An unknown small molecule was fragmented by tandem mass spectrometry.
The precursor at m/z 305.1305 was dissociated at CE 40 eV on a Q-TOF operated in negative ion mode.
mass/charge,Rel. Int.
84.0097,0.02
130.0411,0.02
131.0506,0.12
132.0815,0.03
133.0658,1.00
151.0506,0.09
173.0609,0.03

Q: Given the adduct [M-H]-, what is the neutral mass? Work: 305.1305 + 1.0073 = 306.1378 Da.
Taking C16H19FN2O3 from the 32 candidates at 10 ppm (-0.6 ppm error, RDBE 8).
Fragment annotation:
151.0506 C7H7N2O2-, loss of C9H11FO
133.0658 C9H9O-, loss of C7H9FN2O2
132.0815 C9H10N-, loss of C7H8FNO3
131.0506 C9H7O-, loss of C7H11FN2O2
Annotation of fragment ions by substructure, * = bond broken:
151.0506 *CC(=O)N1CC(*)CC1C(N)=O
133.0658 *Oc1ccc2c(c1)CCC2
131.0506 *Oc1ccc2c(c1)CCC2
Result: (2S,4R)-1-[2-(2,3-dihydro-1H-inden-5-yloxy)acetyl]-4-fluoropyrrolidine-2-carboxamide | C16H19FN2O3 | NC(=O)C1CC(F)CN1C(=O)COc1ccc2c(c1)CCC2
